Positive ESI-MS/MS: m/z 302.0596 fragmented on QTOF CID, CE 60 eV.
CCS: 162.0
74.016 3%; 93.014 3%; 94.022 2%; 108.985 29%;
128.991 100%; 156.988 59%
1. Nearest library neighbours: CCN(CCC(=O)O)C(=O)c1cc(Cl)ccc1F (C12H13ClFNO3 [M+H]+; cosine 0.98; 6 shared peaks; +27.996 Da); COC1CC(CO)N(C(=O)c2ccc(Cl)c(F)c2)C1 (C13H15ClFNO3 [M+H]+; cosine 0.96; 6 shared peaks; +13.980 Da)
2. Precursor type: [M+H]+
3. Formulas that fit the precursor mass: C12H13F2N3S2 (+1.4 ppm), C13H13ClFNO4 (+2.0 ppm), C9H12ClN7OS (+3.5 ppm), C12H16NO4PS (-4.8 ppm), C10H13ClN5O2P (+9.2 ppm); 53 CHNOPSFCl formulas within 10 ppm
4. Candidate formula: C13H13ClFNO4
5. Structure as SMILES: COC1CC(NC(=O)c2cc(Cl)ccc2F)(C(=O)O)C1
6. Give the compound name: 1-(5-chloro-2-fluorobenzamido)-3-methoxycyclobutane-1-carboxylic acid
